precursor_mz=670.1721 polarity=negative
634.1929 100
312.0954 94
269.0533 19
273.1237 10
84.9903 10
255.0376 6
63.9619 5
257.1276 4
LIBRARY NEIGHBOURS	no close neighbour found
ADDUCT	[M+Cl]-
FORMULA	C29H32F3N5O6S
FRAGMENTS	634.1929 C29H31F3N5O6S-, 84.9903 CF3O-, 63.9619 O2S-
SMILES	Cc1cc(N2C(=O)NC(=O)C2(C)C)cc(C)c1CCS(=O)(=O)N1CCC2(CC1)N=C(c1ccc(OC(F)(F)F)cc1)NC2=O
INSTRUMENT	Orbitrap ID-X
COLLISION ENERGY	NCE 15/20/60 merged
